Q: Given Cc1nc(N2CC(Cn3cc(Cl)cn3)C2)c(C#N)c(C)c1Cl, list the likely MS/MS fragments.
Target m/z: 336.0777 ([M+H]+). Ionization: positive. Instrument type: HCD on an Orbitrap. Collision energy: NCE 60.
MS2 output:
high: m/z 194.048 [C9H9ClN3+]
mid: m/z 115.005 [C4H4ClN2+], 234.079 [C12H13ClN3+], 155.037 [C7H8ClN2+], 183.032, 167.037 [C8H8ClN2+]
low: m/z 138.010 [C7H5ClN+], 140.026 [C7H7ClN+]
